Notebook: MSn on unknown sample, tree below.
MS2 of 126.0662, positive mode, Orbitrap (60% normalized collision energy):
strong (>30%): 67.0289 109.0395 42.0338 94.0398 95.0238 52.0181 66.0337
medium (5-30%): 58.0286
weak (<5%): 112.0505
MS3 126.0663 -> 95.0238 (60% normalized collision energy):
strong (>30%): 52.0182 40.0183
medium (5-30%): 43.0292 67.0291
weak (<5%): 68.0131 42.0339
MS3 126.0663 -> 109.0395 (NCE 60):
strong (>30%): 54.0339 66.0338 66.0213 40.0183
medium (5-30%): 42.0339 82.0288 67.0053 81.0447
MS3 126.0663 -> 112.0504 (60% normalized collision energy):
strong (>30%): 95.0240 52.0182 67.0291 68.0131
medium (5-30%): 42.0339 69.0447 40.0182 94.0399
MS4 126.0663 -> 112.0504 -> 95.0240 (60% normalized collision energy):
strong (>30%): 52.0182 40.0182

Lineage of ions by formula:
C5H8N3O+ -(CH5N)-> C4H3N2O+
C5H8N3O+ -(H3N)-> C5H5N2O+
C5H8N3O+ -(CH2)-> C4H6N3O+ -(H3N)-> C4H3N2O+
Q: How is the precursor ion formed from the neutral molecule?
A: [M+H]+
Q: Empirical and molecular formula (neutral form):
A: C5H7N3O
Q: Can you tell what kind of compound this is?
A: Pyrimidines and pyrimidine derivatives
Q: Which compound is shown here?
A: 2-methoxypyrimidin-4-amine
Q: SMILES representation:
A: COc1nccc(N)n1
